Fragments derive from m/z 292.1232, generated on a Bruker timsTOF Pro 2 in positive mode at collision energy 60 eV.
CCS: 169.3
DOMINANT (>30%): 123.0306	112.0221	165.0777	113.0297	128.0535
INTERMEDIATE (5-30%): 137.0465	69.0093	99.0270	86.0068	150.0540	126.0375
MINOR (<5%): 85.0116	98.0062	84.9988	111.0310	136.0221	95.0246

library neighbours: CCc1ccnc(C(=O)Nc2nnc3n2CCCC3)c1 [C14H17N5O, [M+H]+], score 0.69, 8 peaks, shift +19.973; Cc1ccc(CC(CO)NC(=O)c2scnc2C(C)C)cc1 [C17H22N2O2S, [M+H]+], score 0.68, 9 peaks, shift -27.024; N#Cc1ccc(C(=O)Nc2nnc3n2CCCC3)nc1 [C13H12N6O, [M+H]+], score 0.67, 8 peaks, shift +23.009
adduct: [M+H]+
candidate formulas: C7H16F3N5O4 (+1.7 ppm), C13H17N5OS (+1.9 ppm), C7H17ClF3N7 (-9.2 ppm); 26 CHNOPSFCl formulas within 10 ppm
formula: C13H17N5OS
precursor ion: C13H18N5OS+
fragments: 165.0777 C7H9N4O+; 128.0535 C6H10NS+; 123.0306 C4H3N4O+; 113.0297 C5H7NS+; 112.0221 C5H6NS+
rdbe: 8
groups: amide, thiazole
smiles: CC(C)c1ncsc1C(=O)Nc1nnc2n1CCCC2
